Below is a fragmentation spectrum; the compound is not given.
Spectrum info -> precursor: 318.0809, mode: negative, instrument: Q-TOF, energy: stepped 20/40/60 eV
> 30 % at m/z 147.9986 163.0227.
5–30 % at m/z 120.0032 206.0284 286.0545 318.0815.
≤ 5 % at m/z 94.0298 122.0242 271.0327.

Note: [M-H]- assumed; M = 318.0809 + 1.0073 = 319.0882 Da.
Mass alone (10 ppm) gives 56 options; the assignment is C16H17NO4S, error +1.1 ppm, RDBE 9.
Main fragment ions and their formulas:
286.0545 C15H12NO3S-, loss of methanol (CH4O)
206.0284 C10H8NO2S-, loss of C6H8O2
163.0227 C9H7OS-, loss of C7H9NO3
147.9986 C8H4OS-, loss of C8H12NO3
120.0032 C7H4S-, loss of C9H12NO4
Which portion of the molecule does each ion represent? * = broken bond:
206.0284 *NC(=O)c1cc2ccc(OC)cc2s1
163.0227 *c1cc2ccc(OC)cc2s1
147.9986 *Oc1ccc2cc(*)sc2c1
Annotated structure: methyl 2-[1-(6-methoxy-1-benzothiophene-2-amido)cyclopropyl]acetate (C16H17NO4S), COC(=O)CC1(NC(=O)c2cc3ccc(OC)cc3s2)CC1
